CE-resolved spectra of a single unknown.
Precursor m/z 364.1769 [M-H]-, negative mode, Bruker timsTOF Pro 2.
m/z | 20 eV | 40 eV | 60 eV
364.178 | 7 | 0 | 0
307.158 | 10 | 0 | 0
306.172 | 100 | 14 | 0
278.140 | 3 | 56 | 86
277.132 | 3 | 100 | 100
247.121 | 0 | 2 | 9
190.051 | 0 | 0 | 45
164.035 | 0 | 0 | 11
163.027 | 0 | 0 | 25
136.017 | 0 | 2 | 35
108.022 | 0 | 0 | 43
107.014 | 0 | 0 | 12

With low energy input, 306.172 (C17H24NO4-) is the prominent product ion; with high energy input, 277.132 (C15H19NO4-) is.
Fragment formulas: 306.172 C17H24NO4-; 278.140 C15H20NO4-; 277.132 C15H19NO4-; 190.051 C10H8NO3-; 164.035 C8H6NO3-; 136.017 C7H4O3-; 108.022 C6H4O2-; 107.014 C6H3O2-
Formula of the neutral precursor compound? C19H27NO6
Structure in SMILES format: CCOc1cc(C(=O)N2CCOCC2CC(C)C)ccc1OCC(=O)O
